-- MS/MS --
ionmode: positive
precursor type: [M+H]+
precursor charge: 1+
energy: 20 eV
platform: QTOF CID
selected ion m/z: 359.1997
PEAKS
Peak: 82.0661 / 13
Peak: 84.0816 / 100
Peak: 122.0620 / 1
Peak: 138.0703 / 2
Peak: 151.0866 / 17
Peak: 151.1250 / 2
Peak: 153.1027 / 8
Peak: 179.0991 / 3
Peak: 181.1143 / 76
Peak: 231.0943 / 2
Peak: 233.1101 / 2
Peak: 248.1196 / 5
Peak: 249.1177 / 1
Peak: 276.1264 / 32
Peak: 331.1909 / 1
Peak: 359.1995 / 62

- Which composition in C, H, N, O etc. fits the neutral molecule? C18H23FN6O
- Major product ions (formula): 276.1264 C13H15FN5O+; 181.1143 C10H14FN2+; 84.0816 C5H10N+
- Structure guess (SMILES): O=C(c1cn(C2CCNCC2)nn1)N1CCN(c2ccc(F)cc2)CC1
